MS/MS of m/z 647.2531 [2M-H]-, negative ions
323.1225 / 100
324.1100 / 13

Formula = C13H19F3N2O4
Fragments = 323.1225 C13H18F3N2O4-
Instrument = Bruker timsTOF Pro 2
Collision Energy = 20 eV
Ccs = 247.6
